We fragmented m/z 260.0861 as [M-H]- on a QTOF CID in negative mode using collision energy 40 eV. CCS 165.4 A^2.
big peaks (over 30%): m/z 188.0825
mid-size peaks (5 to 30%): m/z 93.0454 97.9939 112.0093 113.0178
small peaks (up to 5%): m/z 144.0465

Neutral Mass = 261.0936
Candidate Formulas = C12H17ClFNO2 (+0.7 ppm), C13H15N3OS (-0.8 ppm), C8H18F2NO4P (-3.0 ppm), C10H13F6N (-7.1 ppm), C11H20NO2PS (-7.1 ppm); 21 CHNOPSFCl formulas within 10 ppm
Formula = C13H15N3OS
Smiles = Cc1csc(NC(=O)CC(C)c2ccncc2)n1
